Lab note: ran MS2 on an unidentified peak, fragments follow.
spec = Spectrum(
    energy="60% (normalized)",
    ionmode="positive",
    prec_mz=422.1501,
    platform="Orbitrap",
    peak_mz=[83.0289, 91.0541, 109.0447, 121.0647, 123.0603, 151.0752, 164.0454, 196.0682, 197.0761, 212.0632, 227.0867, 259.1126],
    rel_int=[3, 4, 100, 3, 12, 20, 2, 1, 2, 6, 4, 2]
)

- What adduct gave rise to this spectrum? [M+H]+
- What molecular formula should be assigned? C23H20FN3O4
- Proposed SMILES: COc1cc(Cn2c(=O)n(Cc3ccc(F)cc3)c(=O)c3ncccc32)cc(OC)c1
